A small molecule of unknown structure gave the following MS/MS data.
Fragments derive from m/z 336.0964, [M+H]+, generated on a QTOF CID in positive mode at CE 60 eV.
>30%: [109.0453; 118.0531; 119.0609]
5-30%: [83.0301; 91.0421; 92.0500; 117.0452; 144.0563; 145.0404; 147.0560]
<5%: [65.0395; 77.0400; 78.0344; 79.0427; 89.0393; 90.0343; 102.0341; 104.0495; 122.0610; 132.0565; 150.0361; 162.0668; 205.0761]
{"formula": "C16H12F3N3O2", "smiles": "O=C(NCc1ccccc1OC(F)(F)F)c1c[nH]c2ncccc12"}
